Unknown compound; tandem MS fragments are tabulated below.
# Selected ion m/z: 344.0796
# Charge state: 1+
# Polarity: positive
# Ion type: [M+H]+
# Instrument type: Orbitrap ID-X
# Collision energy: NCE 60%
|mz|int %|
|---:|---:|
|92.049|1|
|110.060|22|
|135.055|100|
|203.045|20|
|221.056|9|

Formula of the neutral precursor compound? C17H14ClN3O3. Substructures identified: amide, phenol, benzene ring, pyridine, pyrimidine, aryl chloride. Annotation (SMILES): Cc1ccn2c(=O)c(C(=O)NCc3ccccc3Cl)c(O)nc2c1.
